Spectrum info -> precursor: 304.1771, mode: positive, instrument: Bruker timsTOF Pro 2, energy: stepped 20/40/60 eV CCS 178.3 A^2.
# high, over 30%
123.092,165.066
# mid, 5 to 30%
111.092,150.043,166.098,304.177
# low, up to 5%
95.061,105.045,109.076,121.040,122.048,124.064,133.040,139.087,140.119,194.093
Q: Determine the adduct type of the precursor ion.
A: [M+H]+
Q: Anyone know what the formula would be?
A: C15H21N5O2
Q: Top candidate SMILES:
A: COc1ccc(NC(=O)NCc2c(C)nn(C)c2C)c(C)n1
Q: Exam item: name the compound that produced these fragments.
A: 1-(6-methoxy-2-methylpyridin-3-yl)-3-[(1,3,5-trimethyl-1H-pyrazol-4-yl)methyl]urea
